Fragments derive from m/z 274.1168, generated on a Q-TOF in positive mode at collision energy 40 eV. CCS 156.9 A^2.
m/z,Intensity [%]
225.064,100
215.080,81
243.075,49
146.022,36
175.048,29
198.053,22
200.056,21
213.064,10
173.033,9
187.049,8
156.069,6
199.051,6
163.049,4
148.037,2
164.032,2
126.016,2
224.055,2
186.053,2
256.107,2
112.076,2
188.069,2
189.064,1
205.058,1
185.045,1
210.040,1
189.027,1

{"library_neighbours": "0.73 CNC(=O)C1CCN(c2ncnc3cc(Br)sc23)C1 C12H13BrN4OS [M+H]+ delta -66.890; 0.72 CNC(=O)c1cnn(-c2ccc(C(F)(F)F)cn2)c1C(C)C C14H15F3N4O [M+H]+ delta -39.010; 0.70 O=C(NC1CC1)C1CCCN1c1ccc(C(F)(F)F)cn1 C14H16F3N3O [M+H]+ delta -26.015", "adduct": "[M+H]+", "candidate_formulas": "C8H20ClN3O5 (+1.4 ppm), C12H14F3N3O (+2.3 ppm), C9H21ClFN3OS (+6.4 ppm), C15H13F2N3 (+6.5 ppm), C8H21FN3O2PS (+7.0 ppm); 21 CHNOPSFCl formulas within 10 ppm", "formula": "C12H14F3N3O", "precursor_ion": "C12H15F3N3O+", "fragments": "243.075 C11H10F3N2O+; 225.064 C11H8F3N2+; 215.080 C10H10F3N2+", "rdbe": "6", "smiles": "CNC(=O)C1CCN(c2cc(C(F)(F)F)ccn2)C1"}
